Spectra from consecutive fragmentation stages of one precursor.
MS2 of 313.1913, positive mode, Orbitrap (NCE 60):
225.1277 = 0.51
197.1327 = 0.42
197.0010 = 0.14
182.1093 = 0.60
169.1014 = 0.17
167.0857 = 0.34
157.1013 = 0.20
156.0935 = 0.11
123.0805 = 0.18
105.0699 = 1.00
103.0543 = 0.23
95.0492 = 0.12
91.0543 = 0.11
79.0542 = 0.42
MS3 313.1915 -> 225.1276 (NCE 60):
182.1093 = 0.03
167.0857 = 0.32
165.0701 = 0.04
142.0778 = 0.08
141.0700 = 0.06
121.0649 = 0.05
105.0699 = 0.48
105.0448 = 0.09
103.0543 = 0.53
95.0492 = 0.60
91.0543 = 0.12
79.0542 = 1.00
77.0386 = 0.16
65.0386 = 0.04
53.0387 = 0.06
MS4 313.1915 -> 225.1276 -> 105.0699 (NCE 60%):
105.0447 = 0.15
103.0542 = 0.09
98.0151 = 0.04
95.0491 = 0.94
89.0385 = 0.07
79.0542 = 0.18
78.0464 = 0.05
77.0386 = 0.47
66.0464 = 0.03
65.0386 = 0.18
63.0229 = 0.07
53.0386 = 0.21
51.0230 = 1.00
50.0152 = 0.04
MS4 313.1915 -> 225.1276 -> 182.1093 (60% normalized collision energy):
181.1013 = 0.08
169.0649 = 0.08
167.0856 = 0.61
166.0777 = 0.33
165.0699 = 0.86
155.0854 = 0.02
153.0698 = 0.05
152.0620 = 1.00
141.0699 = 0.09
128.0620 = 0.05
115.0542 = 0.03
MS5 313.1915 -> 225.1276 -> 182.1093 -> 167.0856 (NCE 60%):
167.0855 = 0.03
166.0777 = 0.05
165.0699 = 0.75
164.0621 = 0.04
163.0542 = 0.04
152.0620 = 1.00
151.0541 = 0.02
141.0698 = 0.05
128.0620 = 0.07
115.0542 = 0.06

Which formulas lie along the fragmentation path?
C19H25N2O2+ -(C3H8N2O)-> C16H17O+ -(C8H8O)-> C8H9+
C19H25N2O2+ -(C3H8N2O)-> C16H17O+ -(C2H3O)-> C14H14+ -(CH3)-> C13H11+
1. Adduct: [M+H]+
2. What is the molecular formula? C19H24N2O2
3. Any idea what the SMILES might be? Cc1cc(C)cc(Oc2ccc(CNC(=O)C(C)N)cc2C)c1
